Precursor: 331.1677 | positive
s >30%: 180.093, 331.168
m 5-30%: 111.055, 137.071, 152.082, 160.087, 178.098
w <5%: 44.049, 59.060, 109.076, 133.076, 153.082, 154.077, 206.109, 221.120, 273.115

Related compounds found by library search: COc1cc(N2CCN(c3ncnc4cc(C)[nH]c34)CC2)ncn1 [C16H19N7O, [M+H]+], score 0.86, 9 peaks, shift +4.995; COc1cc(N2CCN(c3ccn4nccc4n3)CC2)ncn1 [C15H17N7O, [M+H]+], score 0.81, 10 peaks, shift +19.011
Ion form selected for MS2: [M+H]+
Top-ranked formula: C16H19FN6O
Proposed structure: C1CC1c1ncnc(N2CCN(c3cc(=O)n(C)cn3)CC2)c1F
Which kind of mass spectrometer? Orbitrap ID-X
Which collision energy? NCE 20/45/60 merged
